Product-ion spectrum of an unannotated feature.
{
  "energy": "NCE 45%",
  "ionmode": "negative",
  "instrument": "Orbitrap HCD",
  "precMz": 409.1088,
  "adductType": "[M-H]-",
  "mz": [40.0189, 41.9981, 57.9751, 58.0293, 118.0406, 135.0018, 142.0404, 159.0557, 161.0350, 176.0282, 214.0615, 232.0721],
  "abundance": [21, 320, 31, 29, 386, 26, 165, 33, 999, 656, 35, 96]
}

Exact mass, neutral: 410.1161
Annotate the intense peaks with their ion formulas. 176.0282 C8H6N3S-; 161.0350 C8H5N2O2-; 41.9981 CNO-
Any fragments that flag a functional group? 41.9981 = cyanate
Q: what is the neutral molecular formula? C19H18N6O3S
Give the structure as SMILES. NC(=O)CCNC(=O)c1ccc(NC(=O)c2csc(Nc3ccccn3)n2)cc1
